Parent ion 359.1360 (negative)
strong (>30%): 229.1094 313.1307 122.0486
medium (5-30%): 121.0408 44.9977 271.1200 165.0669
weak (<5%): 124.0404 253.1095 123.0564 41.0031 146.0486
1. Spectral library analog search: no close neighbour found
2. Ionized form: [M+HCOO]-
3. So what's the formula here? C16H18N4O3
4. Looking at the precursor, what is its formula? C17H19N4O5-
5. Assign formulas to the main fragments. 313.1307 C16H17N4O3-, 271.1200 C14H15N4O2-, 253.1095 C14H13N4O-, 229.1094 C12H13N4O-, 165.0669 C8H9N2O2-, 123.0564 C6H7N2O-, 122.0486 C6H6N2O-, 121.0408 C6H5N2O-
6. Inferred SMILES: CC(=O)Nc1ccc(Oc2ccc(NC(C)=O)c(N)c2)cc1N
7. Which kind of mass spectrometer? Orbitrap ID-X, MSn scans merged into one pseudo-MS2
8. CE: NCE 15/20/40/60 merged
